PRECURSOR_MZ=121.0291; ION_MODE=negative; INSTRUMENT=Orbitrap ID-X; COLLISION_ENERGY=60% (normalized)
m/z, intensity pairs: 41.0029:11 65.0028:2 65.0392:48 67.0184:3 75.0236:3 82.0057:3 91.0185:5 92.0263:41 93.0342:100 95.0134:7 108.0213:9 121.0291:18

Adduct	[M-H]-
Formula	C7H6O2
Neutral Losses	CO (carbon monoxide) to 93.0342, CH2O (formaldehyde) to 91.0185
Groups	aldehyde, phenol, benzene ring
Smiles	O=Cc1cccc(O)c1
Name	3-hydroxybenzaldehyde
